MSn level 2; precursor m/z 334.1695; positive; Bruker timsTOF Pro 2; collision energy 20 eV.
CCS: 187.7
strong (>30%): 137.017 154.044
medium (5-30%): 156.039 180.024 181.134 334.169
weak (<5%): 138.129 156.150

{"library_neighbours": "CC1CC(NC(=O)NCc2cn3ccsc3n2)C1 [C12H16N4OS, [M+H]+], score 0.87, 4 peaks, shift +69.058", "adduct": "[M+H]+", "candidate_formulas": "C16H23N5OS (-0.3 ppm), C15H25ClFN3O2 (+0.9 ppm), C11H23F4N5S (+3.6 ppm), C11H18F3N9 (-4.5 ppm), C13H24ClF4N3 (+8.2 ppm); 32 CHNOPSFCl formulas within 10 ppm", "formula": "C16H23N5OS", "fragments": "181.134 C10H17N2O+, 180.024 C7H6N3OS+, 154.044 C6H8N3S+, 138.129 C9H16N+, 137.017 C6H5N2S+", "rdbe": "8", "smiles": "CN1C2CCCC1CC(NC(=O)NCc1cn3ccsc3n1)C2"}
